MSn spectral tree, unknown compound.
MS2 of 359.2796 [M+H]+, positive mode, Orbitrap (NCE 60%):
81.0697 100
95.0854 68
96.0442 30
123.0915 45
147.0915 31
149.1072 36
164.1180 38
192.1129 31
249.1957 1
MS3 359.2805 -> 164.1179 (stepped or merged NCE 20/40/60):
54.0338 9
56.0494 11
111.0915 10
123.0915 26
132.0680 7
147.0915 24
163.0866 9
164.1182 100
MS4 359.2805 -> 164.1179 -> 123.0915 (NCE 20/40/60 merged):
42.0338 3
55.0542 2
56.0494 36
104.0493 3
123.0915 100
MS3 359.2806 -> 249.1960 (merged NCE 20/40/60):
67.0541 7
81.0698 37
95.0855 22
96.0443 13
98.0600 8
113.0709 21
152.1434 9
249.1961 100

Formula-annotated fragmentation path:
C21H35N4O+ -(C12H21NO)-> C9H14N3+ -(C2H3N)-> C7H11N2+
C21H35N4O+ -(C6H10N2)-> C15H25N2O+
Candidate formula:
C21H34N4O
Structure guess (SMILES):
Cc1nn(C)c(C)c1C1C(NC2CCC3(CCCC3)CC2)CC(=O)N1C
